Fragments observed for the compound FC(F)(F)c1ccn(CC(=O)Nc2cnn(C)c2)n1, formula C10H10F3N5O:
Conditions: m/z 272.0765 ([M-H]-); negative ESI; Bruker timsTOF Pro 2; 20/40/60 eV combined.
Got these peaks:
272.076:0.97 / 149.033:0.24 / 135.018:0.51 / 129.027:1.00 / 122.036:0.32 / 109.021:0.04 / 107.012:0.06 / 89.014:0.06 / 87.005:0.03 / 82.009:0.06 / 68.995:0.04
CCS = 169.6
